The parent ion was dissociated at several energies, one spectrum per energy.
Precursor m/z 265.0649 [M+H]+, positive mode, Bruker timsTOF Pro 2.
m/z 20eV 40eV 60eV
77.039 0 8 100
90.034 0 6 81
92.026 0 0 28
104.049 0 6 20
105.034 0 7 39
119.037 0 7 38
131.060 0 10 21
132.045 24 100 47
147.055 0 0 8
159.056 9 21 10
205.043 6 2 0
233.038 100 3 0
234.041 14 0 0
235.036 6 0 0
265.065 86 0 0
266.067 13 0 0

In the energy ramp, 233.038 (C11H9N2O2S+) starts as the base peak and 77.039 (C6H5+) ends as it.
Question: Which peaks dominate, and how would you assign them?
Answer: 233.038 C11H9N2O2S+, 159.056 C9H7N2O+, 131.060 C8H7N2+, 77.039 C6H5+
Question: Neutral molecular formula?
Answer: C12H12N2O3S
Question: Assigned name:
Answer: methyl 2-[(3-methyl-4-oxo-3,4-dihydroquinazolin-2-yl)sulfanyl]acetate
Question: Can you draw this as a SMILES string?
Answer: COC(=O)CSc1nc2ccccc2c(=O)n1C
